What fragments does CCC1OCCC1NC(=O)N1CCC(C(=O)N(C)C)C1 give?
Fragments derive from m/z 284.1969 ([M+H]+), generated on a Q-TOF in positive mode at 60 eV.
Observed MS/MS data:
small, below 5%: 79.0552 [C6H7+] / 96.0455 [C5H6NO+] / 80.0506 [C5H6N+] / 81.0710 [C6H9+] / 77.0400
medium, 5-30%: 98.0611 [C5H8NO+] / 70.0659 [C4H8N+] / 112.0762 [C6H10NO+]
large, above 30% of base peak: 72.0456 [C3H6NO+] / 114.0923 [C6H12NO+]
CCS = 166.6
